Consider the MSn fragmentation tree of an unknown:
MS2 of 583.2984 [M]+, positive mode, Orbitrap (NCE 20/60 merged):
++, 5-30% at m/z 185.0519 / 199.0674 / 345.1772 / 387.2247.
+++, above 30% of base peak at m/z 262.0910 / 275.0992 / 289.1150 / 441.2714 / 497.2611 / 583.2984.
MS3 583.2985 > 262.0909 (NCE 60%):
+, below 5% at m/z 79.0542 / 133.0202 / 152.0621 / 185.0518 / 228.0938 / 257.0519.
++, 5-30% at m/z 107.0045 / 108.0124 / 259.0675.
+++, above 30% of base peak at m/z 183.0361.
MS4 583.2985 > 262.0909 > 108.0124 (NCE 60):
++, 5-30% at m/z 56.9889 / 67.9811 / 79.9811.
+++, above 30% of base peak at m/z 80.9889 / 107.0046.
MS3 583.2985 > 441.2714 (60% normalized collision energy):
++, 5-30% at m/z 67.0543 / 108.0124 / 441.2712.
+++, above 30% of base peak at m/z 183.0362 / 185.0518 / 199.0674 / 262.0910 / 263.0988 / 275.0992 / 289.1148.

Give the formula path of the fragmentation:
C37H44O4P+ -(C19H29O4)-> C18H15P+
C37H44O4P+ -(C6H6O4)-> C31H38P+
formula	C37H44O4P+
smiles	COC1=C(OC)C(=O)C(CCCCCCCCCC[P+](c2ccccc2)(c2ccccc2)c2ccccc2)=C(C)C1=O
name	mitoquinone
